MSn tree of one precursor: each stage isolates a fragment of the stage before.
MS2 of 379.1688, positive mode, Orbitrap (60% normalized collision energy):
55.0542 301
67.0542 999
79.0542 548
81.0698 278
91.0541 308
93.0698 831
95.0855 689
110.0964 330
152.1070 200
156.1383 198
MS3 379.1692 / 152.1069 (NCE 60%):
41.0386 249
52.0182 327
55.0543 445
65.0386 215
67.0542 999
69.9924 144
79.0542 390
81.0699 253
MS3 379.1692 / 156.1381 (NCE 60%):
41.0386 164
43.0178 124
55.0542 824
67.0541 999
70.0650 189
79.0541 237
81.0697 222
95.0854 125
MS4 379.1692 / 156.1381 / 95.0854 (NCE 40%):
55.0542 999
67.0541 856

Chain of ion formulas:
C19H27N2O4S+, minus C10H13NO3S gives C9H14NO+
C19H27N2O4S+, minus C10H9NO3S gives C9H18NO+, minus C2H7NO gives C7H11+
ADDUCT: [M+H]+
FORMULA: C19H26N2O4S
SMILES: c12cc(SC)c(NC(=O)N3CCC(C4CCOCC4)C3)cc1OCCO2
